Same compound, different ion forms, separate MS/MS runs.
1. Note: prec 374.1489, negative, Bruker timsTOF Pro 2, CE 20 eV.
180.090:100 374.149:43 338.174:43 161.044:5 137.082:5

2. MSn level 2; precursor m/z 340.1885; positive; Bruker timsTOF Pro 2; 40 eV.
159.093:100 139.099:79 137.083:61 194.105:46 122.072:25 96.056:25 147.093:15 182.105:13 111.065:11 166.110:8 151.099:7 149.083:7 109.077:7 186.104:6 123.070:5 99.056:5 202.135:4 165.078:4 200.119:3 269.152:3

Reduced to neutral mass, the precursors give 339.1795 from 374.1489 as [M+Cl]-, 339.1812 from 340.1885 as [M+H]+.
Q: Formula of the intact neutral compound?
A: C17H21N7O
Q: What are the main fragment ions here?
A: from the [M+Cl]- precursor, 338.174 C17H20N7O-; 180.090 C7H10N5O-; 137.082 C6H9N4-
Q: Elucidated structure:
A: Cc1nnc2n1CC(C(N)=O)N(CCc1nc3ccccc3n1C)C2
